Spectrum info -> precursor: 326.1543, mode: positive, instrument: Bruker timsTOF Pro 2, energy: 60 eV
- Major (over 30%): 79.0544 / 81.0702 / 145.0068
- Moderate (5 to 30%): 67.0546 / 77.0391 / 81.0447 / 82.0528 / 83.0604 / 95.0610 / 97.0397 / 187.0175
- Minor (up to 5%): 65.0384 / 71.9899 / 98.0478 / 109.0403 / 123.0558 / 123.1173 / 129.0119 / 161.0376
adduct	[M+H]+
candidate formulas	C15H23N3O3S (+3.1 ppm), C12H22ClF2N5O (-3.3 ppm), C13H20FN7S (-4.5 ppm); 36 CHNOPSFCl formulas within 10 ppm
formula	C15H23N3O3S
fragments	187.0175 C6H7N2O3S+, 145.0068 C4H5N2O2S+, 83.0604 C4H7N2+, 82.0528 C4H6N2+, 81.0702 C6H9+, 81.0447 C4H5N2+, 79.0544 C6H7+, 67.0546 C5H7+
smiles	CC(NC(=O)CS(=O)(=O)c1nccn1C)C1CC2CCC1C2
